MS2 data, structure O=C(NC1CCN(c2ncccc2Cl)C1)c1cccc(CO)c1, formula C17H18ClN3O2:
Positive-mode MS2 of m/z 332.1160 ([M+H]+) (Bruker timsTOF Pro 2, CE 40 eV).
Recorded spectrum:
> 30 %: 135.0445 [C8H7O2+]. 5–30 %: 89.0391 [C7H5+] / 107.0498 [C7H7O+] / 141.0219 [C6H6ClN2+] / 181.0532 [C9H10ClN2+]. ≤ 5 %: 111.9954 [C5H3ClN+] / 129.0218 [C5H6ClN2+] / 166.0295.
CCS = 179.4
